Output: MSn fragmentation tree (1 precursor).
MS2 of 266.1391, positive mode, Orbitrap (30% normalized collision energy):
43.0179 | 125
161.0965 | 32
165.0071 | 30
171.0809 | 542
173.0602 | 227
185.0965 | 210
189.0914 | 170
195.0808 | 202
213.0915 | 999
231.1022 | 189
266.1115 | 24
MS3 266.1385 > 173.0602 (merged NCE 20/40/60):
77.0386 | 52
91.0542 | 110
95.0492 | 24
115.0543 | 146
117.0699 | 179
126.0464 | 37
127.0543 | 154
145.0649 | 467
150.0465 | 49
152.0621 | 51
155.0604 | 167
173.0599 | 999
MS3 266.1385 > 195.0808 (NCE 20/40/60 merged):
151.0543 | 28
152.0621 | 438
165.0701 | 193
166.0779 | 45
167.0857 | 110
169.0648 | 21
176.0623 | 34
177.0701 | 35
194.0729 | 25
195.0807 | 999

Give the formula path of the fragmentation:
C14H20NO4+ -(C3H11NO2)-> C11H9O2+
C14H20NO4+ -(H9NO3)-> C14H11O+
Ion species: [M+NH4]+
Write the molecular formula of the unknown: C14H16O4
Proposed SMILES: CC(=O)CCCC1Cc2cccc(O)c2C(=O)O1
Best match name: 3-(4-Oxopentyl)-8-hydroxy-3,4-dihydro-1H-2-benzopyran-1-one
